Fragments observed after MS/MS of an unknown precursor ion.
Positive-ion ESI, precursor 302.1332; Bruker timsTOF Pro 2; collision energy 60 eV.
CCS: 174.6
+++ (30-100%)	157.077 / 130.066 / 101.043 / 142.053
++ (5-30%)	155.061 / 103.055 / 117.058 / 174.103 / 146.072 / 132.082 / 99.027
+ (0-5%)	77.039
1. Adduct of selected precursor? [M+H]+
2. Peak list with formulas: 174.103 C10H12N3+, 146.072 C8H8N3+, 132.082 C9H10N+, 130.066 C9H8N+, 117.058 C8H7N+, 103.055 C8H7+, 101.043 C5H9S+, 99.027 C5H7S+
3. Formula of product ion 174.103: C10H12N3+
4. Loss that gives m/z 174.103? C6H8OS
5. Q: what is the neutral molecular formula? C16H19N3OS
6. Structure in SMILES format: c1cc2c(c(-c3noc(C4CCCSC4)n3)n1)CCCC2
7. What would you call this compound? 1-[5-(thian-3-yl)-1,2,4-oxadiazol-3-yl]-5,6,7,8-tetrahydroisoquinoline
